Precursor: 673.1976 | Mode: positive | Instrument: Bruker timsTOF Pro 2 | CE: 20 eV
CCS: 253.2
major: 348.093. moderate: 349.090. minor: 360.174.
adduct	[2M+Na]+
formula	C15H14F3N3O2
precursor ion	C30H28F6N6NaO4+
fragments	348.093 C15H14F3N3NaO2+
